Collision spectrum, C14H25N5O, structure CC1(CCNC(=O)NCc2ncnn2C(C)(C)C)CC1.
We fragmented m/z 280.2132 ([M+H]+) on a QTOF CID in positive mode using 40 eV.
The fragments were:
>30%: 70.0404 [C2H4N3+]	82.0404 [C3H4N3+]	99.0668 [C3H7N4+]	125.0462 [C4H5N4O+]
CCS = 174.5
